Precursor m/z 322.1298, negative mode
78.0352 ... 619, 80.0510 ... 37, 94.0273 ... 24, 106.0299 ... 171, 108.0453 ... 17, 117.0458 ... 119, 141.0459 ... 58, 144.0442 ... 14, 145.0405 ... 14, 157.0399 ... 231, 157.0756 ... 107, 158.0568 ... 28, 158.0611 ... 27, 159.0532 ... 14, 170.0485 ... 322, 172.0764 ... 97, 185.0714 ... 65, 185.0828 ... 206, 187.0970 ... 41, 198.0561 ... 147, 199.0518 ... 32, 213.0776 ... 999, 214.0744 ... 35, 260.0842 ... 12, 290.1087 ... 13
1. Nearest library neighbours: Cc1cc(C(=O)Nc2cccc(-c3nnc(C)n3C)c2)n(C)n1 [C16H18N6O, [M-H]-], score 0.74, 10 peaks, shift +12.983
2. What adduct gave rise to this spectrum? [M-H]-
3. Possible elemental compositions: C9H18F5N5O2 (-3.1 ppm), C17H17N5O2 (-3.6 ppm), C11H22ClF4N3O (-5.2 ppm), C14H20F3NO4 (+8.2 ppm); 35 CHNOPSFCl formulas within 10 ppm
4. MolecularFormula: C17H17N5O2
5. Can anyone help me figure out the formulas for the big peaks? 213.0776 C11H9N4O-, 198.0561 C12H8NO2-, 185.0828 C10H9N4-, 185.0714 C11H9N2O-, 157.0756 C10H9N2-, 141.0459 C9H5N2-, 106.0299 C6H4NO-, 78.0352 C5H4N-
6. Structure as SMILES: COc1ncccc1C(=O)Nc1cccc(-c2nnc(C)n2C)c1
7. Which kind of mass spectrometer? Bruker timsTOF Pro 2
8. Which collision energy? 40 eV
9. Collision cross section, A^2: 184.4
